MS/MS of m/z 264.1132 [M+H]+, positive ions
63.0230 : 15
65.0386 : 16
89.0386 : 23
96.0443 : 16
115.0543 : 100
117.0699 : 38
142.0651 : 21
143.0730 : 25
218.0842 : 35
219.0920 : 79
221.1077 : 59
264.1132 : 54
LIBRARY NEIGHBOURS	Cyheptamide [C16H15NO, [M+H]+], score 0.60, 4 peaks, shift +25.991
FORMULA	C16H13N3O
CLASS	Organoheterocyclic compounds > Pyridines and derivatives > Pyrazolylpyridines
SMILES	O=c1c2c([nH]n1-c1ccccn1)CCc1ccccc1-2
NAME	DMT1 blocker 2
INSTRUMENT	Orbitrap ID-X, MSn scans merged into one pseudo-MS2
COLLISION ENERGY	NCE 20/40/45/60 merged
